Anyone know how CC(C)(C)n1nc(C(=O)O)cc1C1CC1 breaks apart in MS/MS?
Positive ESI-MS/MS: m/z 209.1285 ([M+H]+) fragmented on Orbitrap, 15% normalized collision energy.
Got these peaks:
> (57.0698 6)
> (135.0553 10)
> (153.0657 100)
> (209.1285 5)
